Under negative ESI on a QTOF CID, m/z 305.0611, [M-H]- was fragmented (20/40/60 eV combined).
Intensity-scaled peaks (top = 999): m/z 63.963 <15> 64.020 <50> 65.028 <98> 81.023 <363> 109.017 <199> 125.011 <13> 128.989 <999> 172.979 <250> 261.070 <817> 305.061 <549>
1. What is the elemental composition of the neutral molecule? C14H14N2O4S
2. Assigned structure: Cc1cccc2c1CCN2S(=O)(=O)c1c[nH]c(C(=O)O)c1
